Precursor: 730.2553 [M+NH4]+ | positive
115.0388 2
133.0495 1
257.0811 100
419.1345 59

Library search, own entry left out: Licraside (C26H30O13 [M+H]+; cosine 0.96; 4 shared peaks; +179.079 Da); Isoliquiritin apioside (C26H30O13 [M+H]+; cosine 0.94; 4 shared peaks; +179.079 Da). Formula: C32H40O18. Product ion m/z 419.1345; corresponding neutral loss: C11H21NO9. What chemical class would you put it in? Phenylpropanoids and polyketides > Flavonoids > Flavonoid glycosides. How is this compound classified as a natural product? Shikimates and Phenylpropanoids / Flavonoids / Flavanones. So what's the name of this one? Glucoquiritin apioside. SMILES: O=C1CC(c2ccc(OC3OC(CO)C(O)C(O)C3OC3OCC(O)(CO)C3O)cc2)Oc2cc(OC3OC(CO)C(O)C(O)C3O)ccc21. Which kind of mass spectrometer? Orbitrap ID-X. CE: NCE 15.
